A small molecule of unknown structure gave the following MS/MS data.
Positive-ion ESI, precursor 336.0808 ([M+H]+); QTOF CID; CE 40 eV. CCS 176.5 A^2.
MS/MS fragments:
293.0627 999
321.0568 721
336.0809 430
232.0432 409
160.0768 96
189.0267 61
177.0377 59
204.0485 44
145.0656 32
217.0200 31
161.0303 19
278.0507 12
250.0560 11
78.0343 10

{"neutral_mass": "335.0728", "fragments": "321.0568 C17H11N3O2S+", "formula": "C18H13N3O2S", "name": "6-(4-methoxyphenyl)-2-(pyridin-2-yl)-1H,4H-thieno[3,2-d]pyrimidin-4-one", "smiles": "COc1ccc(-c2cc3[nH]c(-c4ccccn4)nc(=O)c3s2)cc1"}
